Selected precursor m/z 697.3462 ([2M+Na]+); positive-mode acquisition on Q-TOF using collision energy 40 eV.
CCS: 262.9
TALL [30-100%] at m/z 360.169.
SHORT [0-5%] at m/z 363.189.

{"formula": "C20H23N3O2", "fragments": "360.169 C20H23N3NaO2+"}
